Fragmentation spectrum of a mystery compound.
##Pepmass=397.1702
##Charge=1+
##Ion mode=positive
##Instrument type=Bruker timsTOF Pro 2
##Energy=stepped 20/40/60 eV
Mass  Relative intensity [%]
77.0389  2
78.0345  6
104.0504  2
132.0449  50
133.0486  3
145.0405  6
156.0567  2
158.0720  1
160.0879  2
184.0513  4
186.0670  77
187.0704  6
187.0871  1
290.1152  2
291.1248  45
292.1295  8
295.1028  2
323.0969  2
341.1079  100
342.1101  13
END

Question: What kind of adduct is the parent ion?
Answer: [M+H]+
Question: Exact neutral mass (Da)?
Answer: 396.1620
Question: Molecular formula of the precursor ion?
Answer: C21H25N4O2S+
Question: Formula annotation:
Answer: C21H24N4O2S
Question: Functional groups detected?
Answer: amide; benzene ring; pyridine; pyrazole
Question: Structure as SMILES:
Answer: Cc1c(C(=O)Nc2cccc(CS(=O)C(C)(C)C)c2)cnn1-c1ccccn1
